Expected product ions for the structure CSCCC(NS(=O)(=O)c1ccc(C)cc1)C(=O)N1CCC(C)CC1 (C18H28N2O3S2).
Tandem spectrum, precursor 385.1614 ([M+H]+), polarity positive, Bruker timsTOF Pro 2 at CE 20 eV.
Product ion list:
100.112=44% [C6H14N+]
210.060=3% [C10H12NO2S+]
258.062=78% [C11H16NO2S2+]
260.058=10%
282.116=3%
337.158=100% [C17H25N2O3S+]
339.158=9% [C17H27N2OS2+]
385.161=49% [C18H29N2O3S2+]
